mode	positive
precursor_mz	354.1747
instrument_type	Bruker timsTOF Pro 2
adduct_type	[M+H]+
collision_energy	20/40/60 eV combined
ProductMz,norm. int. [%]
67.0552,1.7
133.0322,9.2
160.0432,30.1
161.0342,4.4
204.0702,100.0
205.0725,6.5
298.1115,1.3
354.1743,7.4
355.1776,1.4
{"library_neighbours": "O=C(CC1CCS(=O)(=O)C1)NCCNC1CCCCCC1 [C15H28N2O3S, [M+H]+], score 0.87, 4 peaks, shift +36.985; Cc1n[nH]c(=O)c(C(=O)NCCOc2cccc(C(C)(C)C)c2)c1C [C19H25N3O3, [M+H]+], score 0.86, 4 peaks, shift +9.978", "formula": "C18H27NO4S", "precursor_ion": "C18H28NO4S+", "fragments": "204.0702 C8H14NO3S+, 160.0432 C6H10NO2S+, 133.0322 C5H9O2S+", "smiles": "CC(C)(C)c1cccc(OCCNC(=O)C2CCS(=O)(=O)CC2)c1", "name": "N-[2-(3-tert-butylphenoxy)ethyl]-1,1-dioxo-1lambda6-thiane-4-carboxamide"}
